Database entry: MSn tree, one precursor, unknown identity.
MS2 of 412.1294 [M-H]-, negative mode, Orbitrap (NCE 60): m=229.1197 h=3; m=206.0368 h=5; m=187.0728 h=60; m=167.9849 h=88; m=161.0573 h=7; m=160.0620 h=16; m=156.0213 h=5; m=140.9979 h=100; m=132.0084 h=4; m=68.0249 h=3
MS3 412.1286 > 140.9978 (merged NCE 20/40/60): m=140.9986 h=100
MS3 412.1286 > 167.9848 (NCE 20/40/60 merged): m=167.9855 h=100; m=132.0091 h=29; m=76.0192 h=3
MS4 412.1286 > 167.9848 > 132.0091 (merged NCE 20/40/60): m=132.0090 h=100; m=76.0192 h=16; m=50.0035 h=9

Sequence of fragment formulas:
C19H19ClN7O2- -(C12H16N6)-> C7H3ClNO2- -(ClH)-> C7H2NO2-
Formula: C19H20ClN7O2
Smiles: COc1ccc(Cl)cc1NC(=O)C1CCCN(c2cc(-n3cncn3)ncn2)C1
